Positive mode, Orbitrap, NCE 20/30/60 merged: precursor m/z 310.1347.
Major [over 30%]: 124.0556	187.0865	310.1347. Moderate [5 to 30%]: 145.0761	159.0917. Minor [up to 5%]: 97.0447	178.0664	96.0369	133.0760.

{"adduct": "[M+H]+", "formula": "C18H16FN3O", "smiles": "Cn1c(C2CC(=O)N(c3ccc(F)cc3)C2)nc2ccccc21"}
